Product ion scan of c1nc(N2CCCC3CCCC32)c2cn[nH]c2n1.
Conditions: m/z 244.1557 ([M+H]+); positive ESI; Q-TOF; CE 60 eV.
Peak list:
119.0363   100.0 "C5H3N4+"
120.0438   58.6 "C5H4N4+"
109.0515   42.7
79.0554   33.8 "C6H7+"
136.0623   32.4 "C5H6N5+"
148.0626   29.2 "C6H6N5+"
81.0710   21.4 "C6H9+"
108.0440   20.3
Collision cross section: 156.3
